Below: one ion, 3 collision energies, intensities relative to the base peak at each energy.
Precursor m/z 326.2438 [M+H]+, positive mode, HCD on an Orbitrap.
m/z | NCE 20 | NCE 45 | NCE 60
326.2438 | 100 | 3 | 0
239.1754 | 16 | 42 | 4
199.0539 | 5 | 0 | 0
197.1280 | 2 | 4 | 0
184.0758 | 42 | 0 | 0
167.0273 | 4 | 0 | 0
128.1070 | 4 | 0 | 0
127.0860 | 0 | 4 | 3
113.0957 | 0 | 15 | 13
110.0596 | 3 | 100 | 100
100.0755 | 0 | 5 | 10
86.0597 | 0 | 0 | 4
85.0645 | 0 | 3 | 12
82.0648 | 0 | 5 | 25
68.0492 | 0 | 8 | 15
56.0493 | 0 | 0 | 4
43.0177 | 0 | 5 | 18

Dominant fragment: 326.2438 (C17H32N3O3+) at low energy, 110.0596 (C6H8NO+) at high energy.
Formula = C17H31N3O3
Smiles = CC(NC1CC(=O)N(CCN2CCOCC2)C1)C1(C)CCCO1
